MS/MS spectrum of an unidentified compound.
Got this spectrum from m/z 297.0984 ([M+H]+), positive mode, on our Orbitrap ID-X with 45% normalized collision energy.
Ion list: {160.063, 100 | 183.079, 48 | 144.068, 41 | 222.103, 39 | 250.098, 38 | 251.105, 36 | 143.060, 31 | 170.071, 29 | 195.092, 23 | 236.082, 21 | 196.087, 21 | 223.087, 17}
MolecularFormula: C15H12N4O3. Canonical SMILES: Cc1cc([N+](=O)[O-])cnc1Oc1ccc(-n2cccn2)cc1. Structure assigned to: 3-methyl-5-nitro-2-[4-(1H-pyrazol-1-yl)phenoxy]pyridine.
